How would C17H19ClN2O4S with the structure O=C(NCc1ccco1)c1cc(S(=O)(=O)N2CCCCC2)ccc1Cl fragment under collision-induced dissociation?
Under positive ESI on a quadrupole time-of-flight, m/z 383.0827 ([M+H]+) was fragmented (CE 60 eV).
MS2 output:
75.023 [50] = C6H3+, 81.034 [1000] = C5H5O+, 84.081 [151] = C5H10N+, 99.000 [64], 111.000 [102] = C6H4Cl+, 125.987 [29], 126.995 [66], 137.987 [49],
138.995 [318] = C7H4ClO+, 153.982 [38], 154.990 [96], 202.958 [25] = C7H4ClO3S+
Ion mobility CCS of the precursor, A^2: 190.6
